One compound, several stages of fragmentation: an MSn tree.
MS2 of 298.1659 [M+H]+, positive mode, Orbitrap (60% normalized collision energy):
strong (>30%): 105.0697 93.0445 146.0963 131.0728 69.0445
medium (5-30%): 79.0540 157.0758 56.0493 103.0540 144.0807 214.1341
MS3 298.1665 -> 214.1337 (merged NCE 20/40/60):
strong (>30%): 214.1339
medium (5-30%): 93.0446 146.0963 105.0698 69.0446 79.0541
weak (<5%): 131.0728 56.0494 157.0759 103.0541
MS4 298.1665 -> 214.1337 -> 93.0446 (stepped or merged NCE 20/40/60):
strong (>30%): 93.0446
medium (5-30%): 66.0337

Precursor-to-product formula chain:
C16H20N5O+ -(C3H4N2O)-> C13H16N3+ -(C8H11N)-> C5H5N2+
{"formula": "C16H19N5O", "smiles": "Cc1ccc(C)c(-n2ncc(NCc3noc(C)n3)c2C)c1"}
